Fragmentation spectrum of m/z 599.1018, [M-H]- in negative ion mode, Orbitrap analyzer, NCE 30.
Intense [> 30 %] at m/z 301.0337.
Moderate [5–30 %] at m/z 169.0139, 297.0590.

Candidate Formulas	C24H26ClFN4O9S (-0.4 ppm), C19H21ClF4N8O8 (-2.7 ppm), C28H24O15 (-4.1 ppm); 522 CHNOPSFCl formulas within 5 ppm
Formula	C28H24O15
Fragments	301.0337 C15H9O7-; 297.0590 C13H13O8-; 169.0139 C7H5O5-
Diagnostic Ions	169.0139 = gallate
Class	Flavonoid glycosides
Groups	ester; phenol; alcohol; benzene ring
Smiles	CC1OC(Oc2c(-c3ccc(O)c(O)c3)oc3cc(O)cc(O)c3c2=O)C(O)C(OC(=O)c2cc(O)c(O)c(O)c2)C1O
Name	3''-Galloylquercitrin
